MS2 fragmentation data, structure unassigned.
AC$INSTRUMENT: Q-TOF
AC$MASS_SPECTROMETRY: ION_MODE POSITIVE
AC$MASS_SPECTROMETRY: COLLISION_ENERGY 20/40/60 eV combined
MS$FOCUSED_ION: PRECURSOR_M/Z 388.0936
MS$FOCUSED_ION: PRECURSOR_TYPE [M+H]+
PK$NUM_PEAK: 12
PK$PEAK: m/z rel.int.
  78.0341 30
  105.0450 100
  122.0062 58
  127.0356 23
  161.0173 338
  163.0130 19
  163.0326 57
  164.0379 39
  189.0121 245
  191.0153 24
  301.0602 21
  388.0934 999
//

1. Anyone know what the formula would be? C19H15F2N3O2S
2. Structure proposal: c1(C2CN(C(=O)c3cnc(-c4ccccn4)s3)CCO2)ccc(F)cc1F
